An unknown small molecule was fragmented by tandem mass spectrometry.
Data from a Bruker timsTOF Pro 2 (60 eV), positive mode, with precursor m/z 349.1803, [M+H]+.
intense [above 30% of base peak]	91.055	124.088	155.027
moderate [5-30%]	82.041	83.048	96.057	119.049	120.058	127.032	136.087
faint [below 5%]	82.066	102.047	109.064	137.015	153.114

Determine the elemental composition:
C18H25ClN4O
2D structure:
CC(C)Oc1ccc(C(C)NCc2nnc3n2CCCC3)cc1Cl
